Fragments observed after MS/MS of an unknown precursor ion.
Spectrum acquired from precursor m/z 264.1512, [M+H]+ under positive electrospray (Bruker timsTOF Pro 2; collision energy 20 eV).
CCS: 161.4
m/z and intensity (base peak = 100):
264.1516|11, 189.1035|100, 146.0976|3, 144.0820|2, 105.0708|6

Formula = C14H18FN3O
Smiles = C(=O)(NCC1Cc2ccccc2CN1)N1CC(F)C1
